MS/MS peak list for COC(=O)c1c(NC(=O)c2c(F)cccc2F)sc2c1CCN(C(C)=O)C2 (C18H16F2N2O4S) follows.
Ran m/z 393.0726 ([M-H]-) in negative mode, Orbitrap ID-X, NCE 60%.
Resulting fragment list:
* 44.9980 5%
* 93.0146 54%
* 113.0210 100%
